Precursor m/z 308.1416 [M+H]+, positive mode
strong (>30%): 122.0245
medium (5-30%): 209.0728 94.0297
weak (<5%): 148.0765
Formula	C15H18FN3O3
Precursor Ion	C15H19FN3O3+
Smiles	NC(=O)C1CC(F)CN1C(=O)c1ccnc(OC2CCC2)c1
Instrument	Bruker timsTOF Pro 2
Collision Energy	40 eV
Ccs	173.2
